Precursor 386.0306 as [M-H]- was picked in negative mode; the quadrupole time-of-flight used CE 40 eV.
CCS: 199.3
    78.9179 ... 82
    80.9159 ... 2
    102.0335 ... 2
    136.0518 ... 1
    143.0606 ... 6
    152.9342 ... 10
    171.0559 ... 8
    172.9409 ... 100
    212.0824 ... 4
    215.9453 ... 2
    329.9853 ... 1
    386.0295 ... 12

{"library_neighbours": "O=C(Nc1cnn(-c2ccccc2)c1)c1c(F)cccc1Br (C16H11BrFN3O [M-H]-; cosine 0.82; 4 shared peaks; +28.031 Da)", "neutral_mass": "387.0383", "formula": "C18H15BrFN3O", "precursor_ion": "C18H14BrFN3O-", "fragments": "172.9409 C6H3BrF-, 152.9342 C6H2Br-, 78.9179 Br-", "groups": "amide, benzene ring, pyrazole, aryl fluoride, aryl bromide", "smiles": "Cc1nn(-c2ccccc2)c(C)c1NC(=O)c1ccc(Br)c(F)c1"}
